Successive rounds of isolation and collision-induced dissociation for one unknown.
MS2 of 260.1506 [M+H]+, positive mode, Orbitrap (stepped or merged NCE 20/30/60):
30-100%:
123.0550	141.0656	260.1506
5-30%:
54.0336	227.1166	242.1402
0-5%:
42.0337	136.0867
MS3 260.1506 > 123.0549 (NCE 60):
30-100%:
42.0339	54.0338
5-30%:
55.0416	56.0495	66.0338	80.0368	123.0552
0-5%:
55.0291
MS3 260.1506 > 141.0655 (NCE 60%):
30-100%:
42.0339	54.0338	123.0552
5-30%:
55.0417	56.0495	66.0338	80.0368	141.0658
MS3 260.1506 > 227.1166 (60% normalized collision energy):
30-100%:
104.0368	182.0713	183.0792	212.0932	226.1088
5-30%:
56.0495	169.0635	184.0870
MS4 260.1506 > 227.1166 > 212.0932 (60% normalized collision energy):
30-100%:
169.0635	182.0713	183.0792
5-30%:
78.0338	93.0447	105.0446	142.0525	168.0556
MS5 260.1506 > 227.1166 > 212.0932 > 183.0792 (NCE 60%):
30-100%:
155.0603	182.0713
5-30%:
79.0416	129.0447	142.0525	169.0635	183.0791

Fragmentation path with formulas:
C13H18N5O+ -(C7H11N3)-> C6H7N2O+
C13H18N5O+ -(CH5O)-> C12H13N5+ -(CH3)-> C11H10N5+ -(HN2)-> C11H9N3+
FORMULA	C13H17N5O
SMILES	Cc1cc(C(=O)Nc2cccnc2N(C)C)nn1C
